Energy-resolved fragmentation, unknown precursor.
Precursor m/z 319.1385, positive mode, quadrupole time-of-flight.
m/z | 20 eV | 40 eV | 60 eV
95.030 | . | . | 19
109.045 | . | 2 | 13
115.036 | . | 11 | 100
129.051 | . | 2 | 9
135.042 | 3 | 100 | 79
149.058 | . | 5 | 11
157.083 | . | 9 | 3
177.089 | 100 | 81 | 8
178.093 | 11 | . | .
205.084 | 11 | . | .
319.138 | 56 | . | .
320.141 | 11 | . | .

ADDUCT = [M+H]+
FRAGMENTS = 205.084 C10H12F3O+, 177.089 C9H12F3+, 149.058 C7H8F3+, 135.042 C6H6F3+
FORMULA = C13H17F3N4O2
SMILES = Nc1nnc(CNC(=O)C23CCC(C(F)(F)F)(CC2)CC3)o1
